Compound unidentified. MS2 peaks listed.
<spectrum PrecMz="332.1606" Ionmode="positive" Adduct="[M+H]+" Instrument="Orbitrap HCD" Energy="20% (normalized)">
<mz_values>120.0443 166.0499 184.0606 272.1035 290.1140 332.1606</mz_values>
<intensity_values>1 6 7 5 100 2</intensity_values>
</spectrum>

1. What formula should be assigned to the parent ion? C17H22N3O4+
2. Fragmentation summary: 290.1140 C14H16N3O4+; 272.1035 C14H14N3O3+; 166.0499 C8H8NO3+
3. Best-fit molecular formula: C17H21N3O4
4. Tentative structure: CC(C)Oc1cc(CNC(=O)c2ncoc2C2CCCO2)ccn1
